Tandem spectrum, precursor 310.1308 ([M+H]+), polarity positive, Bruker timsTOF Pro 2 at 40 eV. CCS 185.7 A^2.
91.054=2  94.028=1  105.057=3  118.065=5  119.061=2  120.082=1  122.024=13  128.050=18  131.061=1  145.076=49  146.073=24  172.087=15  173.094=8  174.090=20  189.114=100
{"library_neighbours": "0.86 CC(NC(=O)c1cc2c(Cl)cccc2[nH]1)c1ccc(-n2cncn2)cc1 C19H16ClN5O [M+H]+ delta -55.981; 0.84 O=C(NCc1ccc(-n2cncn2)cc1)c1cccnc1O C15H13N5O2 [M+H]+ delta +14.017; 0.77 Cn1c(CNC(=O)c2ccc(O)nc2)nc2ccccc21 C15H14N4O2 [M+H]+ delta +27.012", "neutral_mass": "309.1226", "candidate_formulas": "C8H17ClFN9O (+2.1 ppm), C16H15N5O2 (+3.1 ppm), C10H17F2N5O4 (-4.3 ppm), C16H23NOS2 (+4.6 ppm), C9H20FN7S2 (+9.6 ppm); 32 CHNOPSFCl formulas within 10 ppm", "formula": "C16H15N5O2", "fragments": "189.114 C10H13N4+; 146.073 C8H8N3+; 128.050 C9H6N+", "groups": "amide, benzene ring, pyridine", "name": "2-hydroxy-N-{1-[4-(1H-1,2,4-triazol-1-yl)phenyl]ethyl}pyridine-3-carboxamide", "smiles": "CC(NC(=O)c1cccnc1O)c1ccc(-n2cncn2)cc1"}
